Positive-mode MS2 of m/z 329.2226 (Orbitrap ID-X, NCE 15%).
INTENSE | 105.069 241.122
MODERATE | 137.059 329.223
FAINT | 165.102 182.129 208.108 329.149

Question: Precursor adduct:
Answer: [M+H]+
Question: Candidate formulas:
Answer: C11H30FN6O2P (+0.4 ppm), C20H28N2O2 (+0.7 ppm), C10H26F2N8O2 (+2.0 ppm), C17H32ClF3 (+2.6 ppm); 13 CHNOPSFCl formulas within 5 ppm
Question: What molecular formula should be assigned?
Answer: C20H28N2O2
Question: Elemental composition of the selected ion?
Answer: C20H29N2O2+
Question: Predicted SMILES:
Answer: C(COc1ccc(CNCCN(C)C)cc1OC)c1ccccc1
